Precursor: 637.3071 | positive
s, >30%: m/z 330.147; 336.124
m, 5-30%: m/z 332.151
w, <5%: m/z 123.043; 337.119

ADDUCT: [2M+Na]+
NEUTRAL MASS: 307.1584
FORMULA: C17H22FNO3
RDBE: 7
GROUPS: carboxylic acid, amide, benzene ring, piperidine, aryl fluoride
SMILES: CC(CCc1ccccc1F)C(=O)N1CCCC(C(=O)O)C1
INSTRUMENT: Bruker timsTOF Pro 2
COLLISION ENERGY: stepped 20/40/60 eV
CCS: 244.8
